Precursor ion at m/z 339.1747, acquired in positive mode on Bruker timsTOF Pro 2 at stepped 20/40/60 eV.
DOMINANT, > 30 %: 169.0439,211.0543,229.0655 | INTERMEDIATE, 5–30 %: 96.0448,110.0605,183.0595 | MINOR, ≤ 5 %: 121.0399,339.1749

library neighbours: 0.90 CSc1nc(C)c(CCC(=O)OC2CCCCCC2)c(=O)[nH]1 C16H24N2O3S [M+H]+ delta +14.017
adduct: [M+H]+
neutral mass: 338.1664
formula: C17H26N2O3S
fragments: 183.0595 C8H11N2OS+, 169.0439 C7H9N2OS+
groups: ester; thioether; pyrimidine; long alkyl chain
smiles: CSc1nc(C)c(CCC(=O)OC2CCCCCCC2)c(=O)[nH]1
